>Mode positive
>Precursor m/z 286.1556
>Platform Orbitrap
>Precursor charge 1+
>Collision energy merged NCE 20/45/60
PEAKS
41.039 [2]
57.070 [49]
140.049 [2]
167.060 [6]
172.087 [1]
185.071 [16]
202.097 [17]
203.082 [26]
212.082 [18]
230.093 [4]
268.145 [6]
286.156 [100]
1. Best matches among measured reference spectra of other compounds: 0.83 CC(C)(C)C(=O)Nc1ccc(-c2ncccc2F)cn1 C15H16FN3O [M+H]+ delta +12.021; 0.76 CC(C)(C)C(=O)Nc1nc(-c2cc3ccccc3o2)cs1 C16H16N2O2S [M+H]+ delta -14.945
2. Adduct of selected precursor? [M+H]+
3. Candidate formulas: C8H21ClFN7O (+1.1 ppm), C10H25Cl2N5 (-1.3 ppm), C16H19N3O2 (+2.1 ppm); 11 CHNOPSFCl formulas within 5 ppm
4. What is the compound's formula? C16H19N3O2
5. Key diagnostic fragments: 57.070 = butyl cation
6. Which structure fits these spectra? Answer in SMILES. CC(C)(C)C(=O)Nc1ccc(-c2cc(CO)ccn2)cn1
